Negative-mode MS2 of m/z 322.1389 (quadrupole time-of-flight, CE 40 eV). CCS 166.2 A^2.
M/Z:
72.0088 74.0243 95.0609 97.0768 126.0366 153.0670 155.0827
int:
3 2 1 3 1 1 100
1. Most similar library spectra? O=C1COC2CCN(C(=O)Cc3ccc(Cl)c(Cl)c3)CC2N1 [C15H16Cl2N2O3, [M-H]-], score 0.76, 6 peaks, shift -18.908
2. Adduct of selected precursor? [M-H]-
3. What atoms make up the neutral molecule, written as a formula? C13H20F3N3O3
4. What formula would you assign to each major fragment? 155.0827 C7H11N2O2-, 97.0768 C5H9N2-, 72.0088 C2H2NO2-
5. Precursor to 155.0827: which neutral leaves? C6H8F3NO
6. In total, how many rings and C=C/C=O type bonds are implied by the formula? 4
7. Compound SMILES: CC(C)C(NC(=O)N1CCC2OCC(=O)NC2C1)C(F)(F)F
